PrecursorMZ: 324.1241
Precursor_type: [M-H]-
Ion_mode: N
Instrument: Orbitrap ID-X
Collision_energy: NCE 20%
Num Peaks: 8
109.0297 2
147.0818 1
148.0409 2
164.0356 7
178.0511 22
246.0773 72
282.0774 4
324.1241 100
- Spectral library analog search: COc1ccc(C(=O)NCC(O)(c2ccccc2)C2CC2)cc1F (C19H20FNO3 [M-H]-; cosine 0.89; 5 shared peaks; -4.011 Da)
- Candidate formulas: C19H19NO4 (-0.1 ppm), C14H19F4NO3 (+3.9 ppm), C12H21F6NS (+4.6 ppm); 23 CHNOPSFCl formulas within 5 ppm
- What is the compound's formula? C19H19NO4
- What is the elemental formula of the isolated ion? C19H18NO4-
- For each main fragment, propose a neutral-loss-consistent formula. 246.0773 C13H12NO4-; 178.0511 C9H8NO3-; 164.0356 C8H6NO3-
- Which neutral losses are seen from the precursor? C6H6 (benzene) to 246.0773
- Sum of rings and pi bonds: 11
- Report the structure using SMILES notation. O=C(NCC(O)(c1ccccc1)C1CC1)c1ccc2c(c1)OCO2
